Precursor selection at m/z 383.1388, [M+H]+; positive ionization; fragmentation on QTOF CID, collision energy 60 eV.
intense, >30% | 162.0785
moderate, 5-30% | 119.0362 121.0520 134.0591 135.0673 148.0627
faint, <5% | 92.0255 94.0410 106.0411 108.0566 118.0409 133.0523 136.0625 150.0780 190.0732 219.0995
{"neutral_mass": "382.1309", "formula": "C19H19ClN6O", "precursor_ion": "C19H20ClN6O+", "fragments": "148.0627 C6H6N5+; 134.0591 C8H8NO+", "name": "1-[4-(2-chlorophenyl)-1,2,3,6-tetrahydropyridin-1-yl]-2-[methyl(7H-purin-6-yl)amino]ethan-1-one", "smiles": "c1cccc(C2=CCN(C(=O)CN(C)c3ncnc4nc[nH]c34)CC2)c1Cl"}
